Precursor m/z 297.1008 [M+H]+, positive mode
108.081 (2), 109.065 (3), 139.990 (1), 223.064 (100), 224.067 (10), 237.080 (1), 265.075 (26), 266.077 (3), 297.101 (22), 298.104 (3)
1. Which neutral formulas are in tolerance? C14H17ClN2O3 (+2.5 ppm), C13H17N2O4P (+3.1 ppm), C13H14F2N4S (+9.5 ppm); 42 CHNOPSFCl formulas within 10 ppm
2. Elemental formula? C14H17ClN2O3
3. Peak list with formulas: 265.075 C13H14ClN2O2+; 223.064 C11H12ClN2O+
4. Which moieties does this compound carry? ester, amide, methoxy, pyridine, piperidine, aryl chloride
5. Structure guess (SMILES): COC(=O)CC1CCCCN1C(=O)c1cc(Cl)ccn1
6. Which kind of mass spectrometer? Bruker timsTOF Pro 2
7. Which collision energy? 20 eV
8. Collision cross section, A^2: 163.1
